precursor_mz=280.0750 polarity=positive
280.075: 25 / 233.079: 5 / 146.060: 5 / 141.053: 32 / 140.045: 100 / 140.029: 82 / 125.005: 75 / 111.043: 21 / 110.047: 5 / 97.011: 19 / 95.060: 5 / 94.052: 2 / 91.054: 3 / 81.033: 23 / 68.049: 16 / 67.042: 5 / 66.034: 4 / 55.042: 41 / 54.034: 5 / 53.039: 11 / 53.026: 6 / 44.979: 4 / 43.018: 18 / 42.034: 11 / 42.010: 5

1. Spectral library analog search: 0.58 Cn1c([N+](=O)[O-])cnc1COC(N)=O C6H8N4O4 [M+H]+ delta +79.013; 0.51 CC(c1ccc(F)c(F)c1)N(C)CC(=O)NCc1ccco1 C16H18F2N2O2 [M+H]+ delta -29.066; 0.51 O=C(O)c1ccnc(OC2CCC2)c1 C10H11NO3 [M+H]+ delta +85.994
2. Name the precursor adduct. [M+H]+
3. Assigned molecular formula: C12H13N3O3S
4. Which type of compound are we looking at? Organoheterocyclic compounds > Azoles > Imidazoles
5. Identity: Fexinidazole
6. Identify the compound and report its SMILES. CSc1ccc(OCc2ncc([N+](=O)[O-])n2C)cc1
7. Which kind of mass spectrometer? Orbitrap ID-X, MSn scans merged into one pseudo-MS2
8. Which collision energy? NCE 20/30/40/60 merged
